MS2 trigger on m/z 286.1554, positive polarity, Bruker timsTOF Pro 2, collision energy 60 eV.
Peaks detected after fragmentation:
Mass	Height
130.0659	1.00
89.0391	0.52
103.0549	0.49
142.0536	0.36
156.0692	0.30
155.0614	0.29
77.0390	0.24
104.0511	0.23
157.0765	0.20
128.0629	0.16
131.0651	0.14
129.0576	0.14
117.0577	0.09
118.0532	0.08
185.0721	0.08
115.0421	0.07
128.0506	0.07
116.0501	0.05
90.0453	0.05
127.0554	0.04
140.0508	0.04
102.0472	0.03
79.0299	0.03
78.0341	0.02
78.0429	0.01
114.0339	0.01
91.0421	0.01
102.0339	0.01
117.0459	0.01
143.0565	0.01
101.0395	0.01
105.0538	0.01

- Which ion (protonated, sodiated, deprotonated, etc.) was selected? [M+H]+
- Formula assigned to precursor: C16H20N3O2+
- formula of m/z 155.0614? C10H7N2+
- Empirical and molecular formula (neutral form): C16H19N3O2
- Determine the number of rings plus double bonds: 9
- What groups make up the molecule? amide, methoxy, benzene ring, pyrazole
- Structure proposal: COCC1(NC(=O)c2ccc(-n3cccn3)c(C)c2)CC1
